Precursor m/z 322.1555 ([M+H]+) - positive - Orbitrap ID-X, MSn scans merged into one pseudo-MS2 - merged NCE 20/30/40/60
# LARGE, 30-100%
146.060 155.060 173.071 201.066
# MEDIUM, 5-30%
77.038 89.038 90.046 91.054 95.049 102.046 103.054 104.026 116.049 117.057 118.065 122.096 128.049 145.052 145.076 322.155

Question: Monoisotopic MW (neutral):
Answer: 321.1477
Question: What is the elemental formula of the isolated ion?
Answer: C19H20N3O2+
Question: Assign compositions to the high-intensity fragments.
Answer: 201.066 C11H9N2O2+; 173.071 C10H9N2O+; 155.060 C10H7N2+; 146.060 C9H8NO+; 145.052 C9H7NO+; 116.049 C8H6N+; 103.054 C8H7+; 91.054 C7H7+
Question: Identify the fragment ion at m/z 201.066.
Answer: C11H9N2O2+
Question: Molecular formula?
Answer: C19H19N3O2
Question: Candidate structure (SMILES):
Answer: Cc1ccc(NC(=O)Cc2nn(C)c(=O)c3ccccc23)c(C)c1
